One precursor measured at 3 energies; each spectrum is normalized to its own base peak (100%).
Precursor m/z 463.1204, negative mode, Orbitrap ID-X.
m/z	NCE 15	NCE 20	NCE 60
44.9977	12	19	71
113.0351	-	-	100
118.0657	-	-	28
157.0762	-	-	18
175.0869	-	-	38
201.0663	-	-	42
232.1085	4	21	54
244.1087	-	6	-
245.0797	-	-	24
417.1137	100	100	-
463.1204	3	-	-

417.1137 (C20H19ClFN4O3-) dominates at low energy and 113.0351 (C4H5N2O2-) at high energy.
- Which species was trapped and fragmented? [M+HCOO]-
- Top-ranked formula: C20H20ClFN4O3
- Structure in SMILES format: CNC(=O)CNC(=O)c1cccc(NC2CCN(c3ccc(Cl)c(F)c3)C2=O)c1
